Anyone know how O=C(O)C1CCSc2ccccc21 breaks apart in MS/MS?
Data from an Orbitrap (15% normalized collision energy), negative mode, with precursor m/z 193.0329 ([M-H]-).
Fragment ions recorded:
Faint (below 5%): [137.0062 / 193.0325]
Moderate (5-30%): [135.0271 / 147.0271]
Intense (above 30% of base peak): [149.0428 / 163.0221]
